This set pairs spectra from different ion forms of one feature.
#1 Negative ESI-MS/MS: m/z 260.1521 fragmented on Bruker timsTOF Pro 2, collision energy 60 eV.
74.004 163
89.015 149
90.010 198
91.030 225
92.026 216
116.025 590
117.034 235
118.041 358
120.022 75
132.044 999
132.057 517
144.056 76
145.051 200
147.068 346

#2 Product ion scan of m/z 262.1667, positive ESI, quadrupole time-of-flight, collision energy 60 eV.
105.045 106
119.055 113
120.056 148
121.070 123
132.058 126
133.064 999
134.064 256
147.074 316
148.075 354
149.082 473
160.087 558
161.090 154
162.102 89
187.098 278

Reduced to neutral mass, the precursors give 261.1594 from 260.1521 as [M-H]-, 261.1594 from 262.1667 as [M+H]+.
1. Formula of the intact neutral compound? C13H19N5O
2. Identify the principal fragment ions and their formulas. from the [M+H]+ precursor, 187.098 C10H11N4+, 149.082 C7H9N4+, 132.058 C7H6N3+, 120.056 C6H6N3+
3. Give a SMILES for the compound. CNC(=O)C(Nc1ccnc2c1cnn2C)C(C)C
4. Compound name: N,3-dimethyl-2-({1-methyl-1H-pyrazolo[3,4-b]pyridin-4-yl}amino)butanamide
